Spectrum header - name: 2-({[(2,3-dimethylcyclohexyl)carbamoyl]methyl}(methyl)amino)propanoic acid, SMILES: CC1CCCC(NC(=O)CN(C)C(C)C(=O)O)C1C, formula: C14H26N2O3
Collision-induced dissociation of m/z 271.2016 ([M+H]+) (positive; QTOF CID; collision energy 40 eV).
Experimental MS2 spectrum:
30-100%: [116.0715 [C5H10NO2+] 88.0763 [C4H10NO+]]
5-30%: [225.1972 [C13H25N2O+] 115.0873 [C5H11N2O+]]
0-5%: [111.1176 [C8H15+] 70.0660 [C4H8N+]]
